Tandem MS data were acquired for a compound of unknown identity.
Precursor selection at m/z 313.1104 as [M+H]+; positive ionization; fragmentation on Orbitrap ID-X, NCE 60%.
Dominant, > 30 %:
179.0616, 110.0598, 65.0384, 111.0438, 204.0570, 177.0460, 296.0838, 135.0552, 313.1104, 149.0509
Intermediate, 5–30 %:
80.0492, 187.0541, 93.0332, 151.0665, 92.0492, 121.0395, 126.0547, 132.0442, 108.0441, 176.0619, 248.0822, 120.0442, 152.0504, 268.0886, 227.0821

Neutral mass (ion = [M+H]+): 313.1104 - 1.0073 = 312.1031 Da.
Accurate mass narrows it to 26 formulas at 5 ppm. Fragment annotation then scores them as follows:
C13H14F2N4O3 -0.9 ppm, 97%
C14H18FN2O3P -2.5 ppm, 96%
C16H13FN4O2 +2.8 ppm, 100%
With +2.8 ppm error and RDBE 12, C16H13FN4O2 fits the fragments better than the alternatives.
Formulas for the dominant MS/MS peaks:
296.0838 C16H11FN3O2+, loss of ammonia (H3N)
204.0570 C10H7FN3O+, loss of C6H7NO
110.0598 C6H8NO+, loss of C10H6FN3O
93.0332 C6H5O+, loss of C10H9FN4O
92.0492 C6H6N+, loss of C10H8FN3O2
80.0492 C5H6N+, loss of C11H8FN3O2
65.0384 C5H5+, loss of C11H9FN4O2
Solution: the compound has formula C16H13FN4O2 and SMILES Oc1cccc(Nc2ncc(F)c(Nc3cccc(O)c3)n2)c1.
